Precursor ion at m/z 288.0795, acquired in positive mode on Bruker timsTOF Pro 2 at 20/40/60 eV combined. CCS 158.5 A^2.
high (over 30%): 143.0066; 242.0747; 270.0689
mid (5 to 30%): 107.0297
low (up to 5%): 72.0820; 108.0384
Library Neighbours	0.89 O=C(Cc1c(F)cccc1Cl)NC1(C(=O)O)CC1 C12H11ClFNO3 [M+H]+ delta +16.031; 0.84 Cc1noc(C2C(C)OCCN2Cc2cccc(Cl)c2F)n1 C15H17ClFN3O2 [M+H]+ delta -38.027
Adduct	[M+H]+
Neutral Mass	287.0724
Formula	C13H15ClFNO3
Fragments	270.0689 C13H14ClFNO2+; 242.0747 C12H14ClFNO+; 143.0066 C7H5ClF+; 107.0297 C7H4F+; 72.0820 C4H10N+
Neutral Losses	H2O (water) to 270.0689, CH2O2 (formic acid (or H2O + CO)) to 242.0747
Groups	carboxylic acid, amide, benzene ring, aryl fluoride, aryl chloride
Smiles	CC(C)(CNC(=O)Cc1c(F)cccc1Cl)C(=O)O
